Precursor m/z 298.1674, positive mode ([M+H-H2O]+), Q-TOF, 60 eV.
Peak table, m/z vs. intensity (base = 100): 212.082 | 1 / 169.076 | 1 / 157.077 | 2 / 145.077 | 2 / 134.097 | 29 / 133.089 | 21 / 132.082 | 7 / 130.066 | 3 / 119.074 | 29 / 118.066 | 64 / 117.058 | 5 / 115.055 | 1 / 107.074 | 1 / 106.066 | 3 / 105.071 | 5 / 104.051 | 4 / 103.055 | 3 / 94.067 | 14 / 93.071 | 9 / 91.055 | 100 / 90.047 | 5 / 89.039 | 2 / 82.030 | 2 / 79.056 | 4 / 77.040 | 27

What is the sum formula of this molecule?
C16H21N5O2
Give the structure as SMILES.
CCc1ccc(-c2nnn(CC(=O)NCC3CCCO3)n2)cc1
